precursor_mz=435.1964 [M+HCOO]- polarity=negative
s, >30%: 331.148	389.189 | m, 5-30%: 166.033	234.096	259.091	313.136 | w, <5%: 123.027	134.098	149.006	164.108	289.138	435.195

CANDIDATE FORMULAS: C21H30N2O3S (+1.2 ppm), C16H34ClF2N2O2P (-8.3 ppm), C26H30OS (-9.1 ppm); 81 CHNOPSFCl formulas within 10 ppm
FORMULA: C21H30N2O3S
PRECURSOR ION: C22H31N2O5S-
FRAGMENTS: 389.189 C21H29N2O3S-, 331.148 C18H23N2O2S-, 289.138 C16H21N2OS-, 259.091 C14H15N2OS-, 234.096 C13H16NOS-, 166.033 C8H8NOS-, 164.108 C10H14NO-, 134.098 C9H12N-
GROUPS: amide; alcohol; piperidine; thiophene
SMILES: C1CC(C2(NC(=O)CC(C)(C)O)CC2)CCN1C(=O)C1CC1c1ccsc1
INSTRUMENT: Bruker timsTOF Pro 2
COLLISION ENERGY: 20/40/60 eV combined
CCS: 201.6
